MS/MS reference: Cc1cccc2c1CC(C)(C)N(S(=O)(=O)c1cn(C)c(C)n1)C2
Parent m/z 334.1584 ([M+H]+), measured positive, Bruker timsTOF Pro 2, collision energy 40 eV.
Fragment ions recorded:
159.1174:100[C12H15+] 159.0228:6 157.1018:9[C12H13+] 144.0938:40[C11H12+] 143.0856:3[C11H11+] 142.0782:3[C11H10+] 131.0860:48[C10H11+] 130.0774:9[C10H10+] 129.0705:16[C10H9+] 119.0862:10[C9H11+] 117.0704:16[C9H9+] 115.0548:3[C9H7+] 105.0705:27[C8H9+] 91.0548:5[C7H7+]
CCS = 173.5
